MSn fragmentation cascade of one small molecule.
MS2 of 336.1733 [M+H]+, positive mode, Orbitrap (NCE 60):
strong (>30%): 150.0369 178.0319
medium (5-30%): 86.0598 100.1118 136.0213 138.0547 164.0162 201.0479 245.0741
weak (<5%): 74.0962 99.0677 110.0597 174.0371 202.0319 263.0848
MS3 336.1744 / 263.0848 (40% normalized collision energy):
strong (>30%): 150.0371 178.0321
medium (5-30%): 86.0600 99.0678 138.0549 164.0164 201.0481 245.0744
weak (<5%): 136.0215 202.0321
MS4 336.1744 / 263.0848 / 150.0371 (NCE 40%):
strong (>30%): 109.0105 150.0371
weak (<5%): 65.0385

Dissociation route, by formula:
C17H26N3O2S+, minus C4H11N gives C13H15N2O2S+, minus C5H7NO2 gives C8H8NS+
{"formula": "C17H25N3O2S", "smiles": "CCN(CC)CCNC(=O)CC1CSc2ccccc2NC1=O"}
